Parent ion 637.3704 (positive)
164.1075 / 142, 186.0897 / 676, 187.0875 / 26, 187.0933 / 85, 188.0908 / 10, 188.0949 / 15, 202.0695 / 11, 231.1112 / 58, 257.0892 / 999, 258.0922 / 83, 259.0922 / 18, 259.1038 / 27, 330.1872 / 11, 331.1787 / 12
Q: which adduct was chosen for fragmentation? [2M+Na]+. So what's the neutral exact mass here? 307.1896. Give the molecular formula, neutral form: C16H25N3O3. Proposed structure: C(C)(C)(C)NC(=O)NC(=O)C(C)Nc1ccccc1OCC. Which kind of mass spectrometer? Bruker timsTOF Pro 2. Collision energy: 60 eV. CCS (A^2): 271.8.
